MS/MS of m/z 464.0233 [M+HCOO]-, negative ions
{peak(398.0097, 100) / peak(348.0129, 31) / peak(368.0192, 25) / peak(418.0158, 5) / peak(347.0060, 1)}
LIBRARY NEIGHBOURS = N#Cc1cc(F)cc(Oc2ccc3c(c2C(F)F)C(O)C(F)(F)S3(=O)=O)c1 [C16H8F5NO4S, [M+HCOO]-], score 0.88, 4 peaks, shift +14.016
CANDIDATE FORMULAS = C17H10F5NO4S (+0.1 ppm), C16H11FN5O4PS (-0.6 ppm), C17H13N3O6S2 (+1.2 ppm); 131 CHNOPSFCl formulas within 5 ppm
FORMULA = C17H10F5NO4S
NEUTRAL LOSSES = CH2O2 (formic acid from the adduct) to 418.0158
RDBE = 11
SMILES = N#Cc1cc(F)cc(Oc2ccc(S(=O)(=O)C(F)F)c3c2CC(F)(F)C3O)c1
NAME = (Rac)-PT2399
INSTRUMENT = Orbitrap ID-X
COLLISION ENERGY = NCE 15%
